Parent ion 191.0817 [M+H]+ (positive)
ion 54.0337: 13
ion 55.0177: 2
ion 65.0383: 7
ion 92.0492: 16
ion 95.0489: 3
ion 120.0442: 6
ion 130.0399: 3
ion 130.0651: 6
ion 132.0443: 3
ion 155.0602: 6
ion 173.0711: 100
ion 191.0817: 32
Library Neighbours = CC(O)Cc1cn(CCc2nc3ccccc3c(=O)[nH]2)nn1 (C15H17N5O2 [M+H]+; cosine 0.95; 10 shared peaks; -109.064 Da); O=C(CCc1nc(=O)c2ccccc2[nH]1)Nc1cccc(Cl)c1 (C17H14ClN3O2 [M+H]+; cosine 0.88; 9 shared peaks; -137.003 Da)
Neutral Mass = 190.0742
Formula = C10H10N2O2
Rdbe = 7
Class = Diazanaphthalenes / Benzodiazines
Np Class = Alkaloids > Anthranilic acid alkaloids > Quinazoline alkaloids
Groups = alcohol; benzene ring; pyrimidine
Smiles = n1c(C(C)O)[nH]c2ccccc2c1=O
Name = Chrysogine
Instrument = Orbitrap ID-X
Collision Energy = stepped or merged NCE 20/30/60
